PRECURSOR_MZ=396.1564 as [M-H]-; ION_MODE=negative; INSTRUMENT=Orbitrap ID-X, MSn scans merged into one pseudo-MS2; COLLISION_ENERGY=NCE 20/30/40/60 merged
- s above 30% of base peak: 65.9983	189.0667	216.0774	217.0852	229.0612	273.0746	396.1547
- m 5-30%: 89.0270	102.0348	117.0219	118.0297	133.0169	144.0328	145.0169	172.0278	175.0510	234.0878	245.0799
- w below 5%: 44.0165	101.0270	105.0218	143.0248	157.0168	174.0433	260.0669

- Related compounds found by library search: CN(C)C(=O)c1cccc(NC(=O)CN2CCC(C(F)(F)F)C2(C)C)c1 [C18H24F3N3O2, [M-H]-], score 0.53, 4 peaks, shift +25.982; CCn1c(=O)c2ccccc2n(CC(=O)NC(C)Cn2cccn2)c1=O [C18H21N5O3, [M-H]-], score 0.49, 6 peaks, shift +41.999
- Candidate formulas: C21H23N3O5 (-0.2 ppm), C9H26F3N9OS2 (-4.3 ppm), C18H30ClF2NO2S (-4.3 ppm); 55 CHNOPSFCl formulas within 5 ppm
- Formula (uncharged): C21H23N3O5
- Ion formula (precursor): C21H22N3O5-
- MS2 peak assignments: 229.0612 C12H9N2O3-; 217.0852 C11H11N3O2-; 216.0774 C11H10N3O2-
- How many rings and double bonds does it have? 12
- Structure, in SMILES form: c1(Nc2c(NC(CC)c3ccc(C)o3)c(=O)c2=O)cccc(C(=O)N(C)C)c1O
- Identify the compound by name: Navarixin
